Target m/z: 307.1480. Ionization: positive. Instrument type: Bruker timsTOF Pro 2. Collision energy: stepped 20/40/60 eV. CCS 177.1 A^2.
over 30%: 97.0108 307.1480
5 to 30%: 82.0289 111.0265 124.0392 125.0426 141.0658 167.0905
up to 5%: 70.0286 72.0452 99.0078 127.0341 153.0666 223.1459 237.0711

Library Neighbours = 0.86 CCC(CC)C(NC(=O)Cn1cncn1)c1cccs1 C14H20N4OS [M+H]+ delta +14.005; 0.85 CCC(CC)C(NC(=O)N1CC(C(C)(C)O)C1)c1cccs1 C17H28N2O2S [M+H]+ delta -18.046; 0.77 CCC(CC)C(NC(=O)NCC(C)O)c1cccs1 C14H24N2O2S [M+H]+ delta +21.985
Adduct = [M+H]+
Candidate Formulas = C16H22N2O2S (+1.7 ppm), C13H23FN2O3S (-2.0 ppm), C11H17F3N6O (-2.8 ppm), C17H23O3P (+7.3 ppm); 33 CHNOPSFCl formulas within 10 ppm
Formula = C16H22N2O2S
Fragments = 141.0658 C6H9N2O2+, 124.0392 C6H6NO2+, 97.0108 C5H5S+
Smiles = CCC(CC)C(NC(=O)c1c(C)noc1C)c1cccs1
